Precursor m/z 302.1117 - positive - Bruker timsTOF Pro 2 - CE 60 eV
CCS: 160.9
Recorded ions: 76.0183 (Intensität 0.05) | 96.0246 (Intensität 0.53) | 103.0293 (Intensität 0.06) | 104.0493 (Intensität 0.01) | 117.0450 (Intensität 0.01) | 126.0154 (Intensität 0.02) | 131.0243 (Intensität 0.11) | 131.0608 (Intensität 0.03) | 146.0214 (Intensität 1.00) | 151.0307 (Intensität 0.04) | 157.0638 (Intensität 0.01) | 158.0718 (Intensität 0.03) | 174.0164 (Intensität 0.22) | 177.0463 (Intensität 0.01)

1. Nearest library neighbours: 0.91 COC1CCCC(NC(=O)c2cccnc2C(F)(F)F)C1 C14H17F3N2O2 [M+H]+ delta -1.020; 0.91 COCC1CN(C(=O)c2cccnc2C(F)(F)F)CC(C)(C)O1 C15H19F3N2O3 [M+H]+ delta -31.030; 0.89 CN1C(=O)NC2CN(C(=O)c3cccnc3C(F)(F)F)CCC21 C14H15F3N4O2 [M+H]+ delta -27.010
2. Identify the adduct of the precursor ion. [M+H]+
3. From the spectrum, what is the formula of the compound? C13H14F3N3O2
4. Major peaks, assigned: 174.0164 C7H3F3NO+; 146.0214 C6H3F3N+; 131.0243 C7H3N2O+; 103.0293 C6H3N2+; 76.0183 C5H2N+
5. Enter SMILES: CC1C(=O)N(C)CCN1C(=O)c1cccnc1C(F)(F)F
6. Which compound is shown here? 1,3-dimethyl-4-[2-(trifluoromethyl)pyridine-3-carbonyl]piperazin-2-one
